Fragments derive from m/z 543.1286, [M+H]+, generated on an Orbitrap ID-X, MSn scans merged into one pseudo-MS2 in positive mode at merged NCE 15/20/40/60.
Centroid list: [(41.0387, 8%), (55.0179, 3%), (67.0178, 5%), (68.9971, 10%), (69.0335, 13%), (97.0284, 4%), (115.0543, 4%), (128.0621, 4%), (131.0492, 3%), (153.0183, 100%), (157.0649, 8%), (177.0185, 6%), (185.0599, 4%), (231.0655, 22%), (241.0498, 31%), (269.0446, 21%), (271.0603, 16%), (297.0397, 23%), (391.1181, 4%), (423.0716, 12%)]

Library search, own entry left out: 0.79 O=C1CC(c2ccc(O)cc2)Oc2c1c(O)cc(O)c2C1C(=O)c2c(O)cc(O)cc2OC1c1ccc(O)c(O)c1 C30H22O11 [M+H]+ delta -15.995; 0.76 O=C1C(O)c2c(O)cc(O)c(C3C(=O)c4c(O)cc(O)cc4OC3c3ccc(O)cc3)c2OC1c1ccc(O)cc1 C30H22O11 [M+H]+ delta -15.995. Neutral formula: C30H22O10. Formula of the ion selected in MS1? C30H23O10+. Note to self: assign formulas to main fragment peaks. 297.0397 C16H9O6+, 269.0446 C15H9O5+, 241.0498 C14H9O4+, 231.0655 C13H11O4+, 153.0183 C7H5O4+. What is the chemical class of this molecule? Phenylpropanoids and polyketides > Flavonoids > Biflavonoids and polyflavonoids. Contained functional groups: ketone; phenol; benzene ring. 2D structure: O=C1CC(c2ccc(O)cc2)Oc2c1c(O)cc(O)c2C1C(=O)c2c(O)cc(O)cc2OC1c1ccc(O)cc1.
